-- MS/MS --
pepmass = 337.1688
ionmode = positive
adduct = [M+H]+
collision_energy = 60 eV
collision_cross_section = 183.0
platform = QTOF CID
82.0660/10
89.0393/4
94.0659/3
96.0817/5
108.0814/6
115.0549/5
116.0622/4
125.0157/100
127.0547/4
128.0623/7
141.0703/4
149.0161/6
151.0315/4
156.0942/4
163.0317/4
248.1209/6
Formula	C18H25ClN2O2
Smiles	COCC(=O)NC(c1ccc(Cl)cc1)C1CC2CCC(C1)N2C
